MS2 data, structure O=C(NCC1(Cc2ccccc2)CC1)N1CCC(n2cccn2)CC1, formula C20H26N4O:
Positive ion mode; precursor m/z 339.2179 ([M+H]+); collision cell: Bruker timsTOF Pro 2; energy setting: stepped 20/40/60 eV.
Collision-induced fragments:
<pre>
67.055 | 9% <C5H7+>
69.045 | 18% <C3H5N2+>
81.045 | 8% <C4H5N2+>
84.081 | 12% <C5H10N+>
91.055 | 16% <C7H7+>
110.060 | 7% <C6H8NO+>
117.070 | 13% <C9H9+>
145.102 | 44% <C11H13+>
178.098 | 100% <C9H12N3O+>
339.219 | 42% <C20H27N4O+>
</pre>
